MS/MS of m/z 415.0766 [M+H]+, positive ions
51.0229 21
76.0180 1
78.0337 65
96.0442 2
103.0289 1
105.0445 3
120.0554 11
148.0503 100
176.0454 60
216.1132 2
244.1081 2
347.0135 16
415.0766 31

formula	C19H19BrN4O2
fragments	347.0135 C14H12BrN4O2+, 176.0454 C8H6N3O2+, 148.0503 C7H6N3O+, 120.0554 C6H6N3+
smiles	O=C(Cn1c(=O)n(C2CCCC2)c2ncccc21)Nc1ccc(Br)cc1
name	N-(4-BROMOPHENYL)-2-{3-CYCLOPENTYL-2-OXO-1H,2H,3H-IMIDAZO[4,5-B]PYRIDIN-1-YL}ACETAMIDE
instrument	Orbitrap ID-X, MSn scans merged into one pseudo-MS2
collision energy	merged NCE 20/30/40/60
